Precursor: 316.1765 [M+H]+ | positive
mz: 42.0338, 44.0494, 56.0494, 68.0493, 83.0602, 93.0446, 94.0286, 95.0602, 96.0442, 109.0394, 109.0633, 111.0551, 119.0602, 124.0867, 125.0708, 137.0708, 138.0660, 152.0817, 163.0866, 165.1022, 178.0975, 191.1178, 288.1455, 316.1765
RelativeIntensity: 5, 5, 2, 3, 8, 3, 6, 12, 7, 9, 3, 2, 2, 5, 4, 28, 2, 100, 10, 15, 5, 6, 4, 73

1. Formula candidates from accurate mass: C16H21N5O2 (-1.0 ppm), C15H25NO6 (+3.3 ppm), C13H27F2NO3S (+4.0 ppm), C13H22FN5O3 (-4.6 ppm); 12 CHNOPSFCl formulas within 5 ppm
2. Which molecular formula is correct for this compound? C16H21N5O2
3. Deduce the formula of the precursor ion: C16H22N5O2+
4. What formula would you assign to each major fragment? 165.1022 C9H13N2O+, 152.0817 C7H10N3O+, 137.0708 C7H9N2O+
5. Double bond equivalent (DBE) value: 9
6. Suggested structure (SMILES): CCOc1cccc(N2CCN(c3nccc(OC)n3)CC2)n1
7. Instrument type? Orbitrap ID-X, MSn scans merged into one pseudo-MS2
8. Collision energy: stepped or merged NCE 20/30/40/60
